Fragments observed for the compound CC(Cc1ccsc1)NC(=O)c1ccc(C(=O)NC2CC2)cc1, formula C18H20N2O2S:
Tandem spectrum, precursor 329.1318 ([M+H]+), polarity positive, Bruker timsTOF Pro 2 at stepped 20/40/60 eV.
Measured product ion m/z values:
329.1325 84
272.0748 180
231.1133 40
205.0979 197
188.0715 999
160.0768 188
148.0401 116
145.0528 34
133.0658 25
132.0214 76
125.0427 415
117.0583 26
115.0547 52
104.0262 279
103.0184 26
97.0115 494
91.0550 26
